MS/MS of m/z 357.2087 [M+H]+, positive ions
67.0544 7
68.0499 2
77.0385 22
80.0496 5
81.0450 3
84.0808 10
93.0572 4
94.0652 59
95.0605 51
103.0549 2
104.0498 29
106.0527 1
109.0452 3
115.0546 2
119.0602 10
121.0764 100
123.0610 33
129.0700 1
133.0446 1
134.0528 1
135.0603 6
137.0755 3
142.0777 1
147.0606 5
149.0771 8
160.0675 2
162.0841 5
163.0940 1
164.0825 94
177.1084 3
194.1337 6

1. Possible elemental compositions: C20H25FN4O (+0.5 ppm), C19H32O4S (-2.0 ppm), C17H26F2N4O2 (-2.7 ppm), C19H29FO5 (+4.3 ppm), C14H30ClFN4O3 (+6.7 ppm); 45 CHNOPSFCl formulas within 10 ppm
2. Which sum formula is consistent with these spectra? C20H25FN4O
3. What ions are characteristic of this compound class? 84.0808 = tetrahydropyridinium (piperidine type); 77.0385 = phenyl
4. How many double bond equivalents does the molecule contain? 10
5. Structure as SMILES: Cc1cc(F)ccc1C1CCN(C(=O)NC2CCc3[nH]cnc3C2)CC1
6. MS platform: Bruker timsTOF Pro 2
7. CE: 60 eV
8. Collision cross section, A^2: 198.9
